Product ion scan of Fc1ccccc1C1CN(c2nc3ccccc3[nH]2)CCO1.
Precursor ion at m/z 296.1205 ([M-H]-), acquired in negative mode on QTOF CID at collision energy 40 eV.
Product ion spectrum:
m/z (Th),rel. int.,ion
117.0455,12,C7H5N2-
131.0488,28,C9H7O-
132.0562,23,C7H6N3-
133.0409,12,
144.0553,9,C8H6N3-
146.0731,7,
158.0719,100,C9H8N3-
172.0876,29,C10H10N3-
205.0757,19,
232.0876,27,C15H10N3-
250.0756,8,
258.1039,16,C17H12N3-
Collision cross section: 184.7
